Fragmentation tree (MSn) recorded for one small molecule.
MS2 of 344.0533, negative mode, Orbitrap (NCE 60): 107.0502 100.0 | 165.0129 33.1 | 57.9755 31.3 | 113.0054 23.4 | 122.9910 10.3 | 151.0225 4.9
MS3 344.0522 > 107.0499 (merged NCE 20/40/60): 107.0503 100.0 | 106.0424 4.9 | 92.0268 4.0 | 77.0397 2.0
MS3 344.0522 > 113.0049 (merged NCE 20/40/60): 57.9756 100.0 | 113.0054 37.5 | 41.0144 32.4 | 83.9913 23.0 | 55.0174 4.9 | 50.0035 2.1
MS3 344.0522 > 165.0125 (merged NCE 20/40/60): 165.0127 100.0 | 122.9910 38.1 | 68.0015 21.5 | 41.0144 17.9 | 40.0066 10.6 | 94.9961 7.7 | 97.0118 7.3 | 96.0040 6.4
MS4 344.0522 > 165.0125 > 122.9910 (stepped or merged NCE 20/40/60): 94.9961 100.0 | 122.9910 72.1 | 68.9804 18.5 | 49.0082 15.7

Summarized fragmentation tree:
C16H14N3O2S2- -(C9H7N3OS2)-> C7H7O-
C16H14N3O2S2- -(C13H11O2S)-> C3H3N3S-
{"adduct": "[M-H]-", "formula": "C16H15N3O2S2", "smiles": "c1csc(CC(=O)Nc2nnc(COc3ccc(C)cc3)s2)c1", "name": "N-{5-[(4-methylphenoxy)methyl]-1,3,4-thiadiazol-2-yl}-2-(2-thienyl)acetamide"}
